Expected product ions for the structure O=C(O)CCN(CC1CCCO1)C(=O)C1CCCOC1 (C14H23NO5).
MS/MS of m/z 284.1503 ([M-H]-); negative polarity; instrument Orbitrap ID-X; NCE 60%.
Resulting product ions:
128.072: 1.00 "C6H10NO2-", 41.998: 0.52 "CNO-", 98.061: 0.35 "C5H8NO-", 99.045: 0.10 "C5H7O2-", 182.119: 0.10 "C10H16NO2-"
212.129: 0.09 "C11H18NO3-", 43.019: 0.06 "C2H3O-", 41.003: 0.03 "C2HO-", 172.098: 0.03 "C8H14NO3-", 100.077: 0.02 "C5H10NO-"
59.014: 0.02 "C2H3O2-"
